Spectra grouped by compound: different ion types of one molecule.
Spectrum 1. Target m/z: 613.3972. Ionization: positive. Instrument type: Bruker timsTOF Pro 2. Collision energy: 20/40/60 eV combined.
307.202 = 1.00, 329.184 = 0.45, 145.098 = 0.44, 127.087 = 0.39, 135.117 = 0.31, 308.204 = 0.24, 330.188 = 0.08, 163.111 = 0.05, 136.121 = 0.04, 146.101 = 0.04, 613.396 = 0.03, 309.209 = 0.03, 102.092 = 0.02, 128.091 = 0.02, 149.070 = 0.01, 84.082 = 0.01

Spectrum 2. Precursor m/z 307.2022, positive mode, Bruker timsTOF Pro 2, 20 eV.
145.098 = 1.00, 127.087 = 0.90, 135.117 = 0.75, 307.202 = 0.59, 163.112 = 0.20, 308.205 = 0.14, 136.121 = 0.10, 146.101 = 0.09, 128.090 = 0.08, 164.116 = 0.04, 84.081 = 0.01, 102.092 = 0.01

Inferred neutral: 306.1950 from 613.3972 as [2M+H]+, 306.1949 from 307.2022 as [M+H]+
Question: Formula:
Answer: C17H26N2O3
Question: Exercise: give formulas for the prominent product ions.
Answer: from the [2M+H]+ precursor, 307.202 C17H27N2O3+; 163.111 C11H15O+; 145.098 C6H13N2O2+; 135.117 C10H15+; 127.087 C6H11N2O+
Question: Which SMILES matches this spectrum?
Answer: NC(=O)N1CCCC1COC(=O)C1C2CC3CC(C2)CC1C3
Question: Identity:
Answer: (1-carbamoylpyrrolidin-2-yl)methyl adamantane-2-carboxylate
